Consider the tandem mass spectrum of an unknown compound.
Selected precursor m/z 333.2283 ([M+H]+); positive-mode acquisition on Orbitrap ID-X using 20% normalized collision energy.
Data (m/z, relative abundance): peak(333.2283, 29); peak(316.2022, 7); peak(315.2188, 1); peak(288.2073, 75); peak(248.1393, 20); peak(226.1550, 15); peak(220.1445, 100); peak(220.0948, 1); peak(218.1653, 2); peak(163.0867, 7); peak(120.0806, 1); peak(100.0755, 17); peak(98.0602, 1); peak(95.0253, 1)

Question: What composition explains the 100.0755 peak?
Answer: C5H10NO+
Question: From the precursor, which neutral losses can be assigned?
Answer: H3N (ammonia) to 316.2022, CH3NO (formamide (or NH3 + CO)) to 288.2073
Question: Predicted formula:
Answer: C18H28N4O2
Question: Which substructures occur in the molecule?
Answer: amide; pyrazole
Question: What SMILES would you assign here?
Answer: CC1(C)CCC(NC(=O)c2ccnn2C2CCCC2)(C(N)=O)CC1
